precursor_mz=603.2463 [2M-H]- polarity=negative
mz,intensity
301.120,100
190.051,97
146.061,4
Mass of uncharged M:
302.1267
Top-ranked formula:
C16H18N2O4
Predicted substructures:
carboxylic acid, amide, benzene ring
Report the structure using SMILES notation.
CC(C)c1cc(C(=O)Nc2cccc(CCC(=O)O)c2)on1
Instrument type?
Bruker timsTOF Pro 2
Which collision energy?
40 eV
Collision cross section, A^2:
233.6
